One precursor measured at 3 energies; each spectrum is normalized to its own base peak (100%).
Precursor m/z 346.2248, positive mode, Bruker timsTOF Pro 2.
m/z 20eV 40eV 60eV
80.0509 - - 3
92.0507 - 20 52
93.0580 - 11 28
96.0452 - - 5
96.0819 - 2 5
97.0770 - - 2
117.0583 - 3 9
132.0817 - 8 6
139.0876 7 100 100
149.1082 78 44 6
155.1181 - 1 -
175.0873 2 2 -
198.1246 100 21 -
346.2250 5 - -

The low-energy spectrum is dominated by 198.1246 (C9H16N3O2+), the high-energy spectrum by 139.0876 (C7H11N2O+).
Which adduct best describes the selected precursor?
[M+H]+
Which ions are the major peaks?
198.1246 C9H16N3O2+, 149.1082 C9H13N2+, 139.0876 C7H11N2O+, 93.0580 C6H7N+, 92.0507 C6H6N+
Write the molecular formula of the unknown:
C18H27N5O2
What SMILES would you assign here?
C1CC(NC(=O)N(Cc2ccccn2)C2CC2)CCN1CC(=O)NC
